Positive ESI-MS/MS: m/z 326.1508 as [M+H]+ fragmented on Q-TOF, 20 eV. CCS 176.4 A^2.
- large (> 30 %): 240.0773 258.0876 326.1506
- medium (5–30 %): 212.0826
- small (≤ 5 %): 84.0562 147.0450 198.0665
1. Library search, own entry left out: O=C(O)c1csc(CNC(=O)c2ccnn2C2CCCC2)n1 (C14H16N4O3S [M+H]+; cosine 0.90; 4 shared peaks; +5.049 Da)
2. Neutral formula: C18H19N3O3
3. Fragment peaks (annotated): 258.0876 C13H12N3O3+; 240.0773 C13H10N3O2+; 212.0826 C12H10N3O+
4. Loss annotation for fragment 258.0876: C5H8
5. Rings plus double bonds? 11
6. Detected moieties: lactone, amide, benzene ring, pyrazole
7. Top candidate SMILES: O=C1OC(C(=O)Nc2ccnn2C2CCCC2)Cc2ccccc21
